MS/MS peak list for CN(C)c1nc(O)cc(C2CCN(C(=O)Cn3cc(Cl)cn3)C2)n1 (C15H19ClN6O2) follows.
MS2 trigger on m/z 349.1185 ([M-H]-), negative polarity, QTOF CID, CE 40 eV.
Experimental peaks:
Strong [> 30 %] | 164.0809,207.1245 [C10H15N4O-]
Medium [5–30 %] | 178.0989 [C9H12N3O-]
Ion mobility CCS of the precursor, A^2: 269.5
